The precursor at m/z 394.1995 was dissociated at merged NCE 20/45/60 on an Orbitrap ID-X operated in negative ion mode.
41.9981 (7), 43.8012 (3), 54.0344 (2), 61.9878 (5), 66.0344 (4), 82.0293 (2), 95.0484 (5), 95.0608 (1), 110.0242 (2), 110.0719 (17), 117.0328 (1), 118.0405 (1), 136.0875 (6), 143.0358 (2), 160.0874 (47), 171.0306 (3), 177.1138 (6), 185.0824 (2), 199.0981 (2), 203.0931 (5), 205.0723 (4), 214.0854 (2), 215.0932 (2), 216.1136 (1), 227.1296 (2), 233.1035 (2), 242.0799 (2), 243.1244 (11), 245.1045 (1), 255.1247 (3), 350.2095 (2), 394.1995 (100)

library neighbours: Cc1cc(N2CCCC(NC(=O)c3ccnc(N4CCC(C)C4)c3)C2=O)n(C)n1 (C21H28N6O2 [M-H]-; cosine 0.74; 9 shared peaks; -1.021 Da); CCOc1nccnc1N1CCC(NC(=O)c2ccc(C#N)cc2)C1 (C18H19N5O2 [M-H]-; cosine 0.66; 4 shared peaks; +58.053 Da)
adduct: [M-H]-
neutral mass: 395.2070
candidate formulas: C20H25N7O2 (-0.5 ppm), C12H29N9O4S (+1.2 ppm), C14H30ClF4N5O (-1.8 ppm), C25H30FNS (-3.9 ppm), C19H38ClNOS2 (-3.9 ppm); 30 CHNOPSFCl formulas within 5 ppm
formula: C20H25N7O2
diagnostic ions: 41.9981 = cyanate
groups: amide, lactam, pyridine, pyrazole
smiles: Cc1cc(N2CCCC(NC(=O)c3cnc4c(cnn4C(C)C)c3)C2=O)n(C)n1
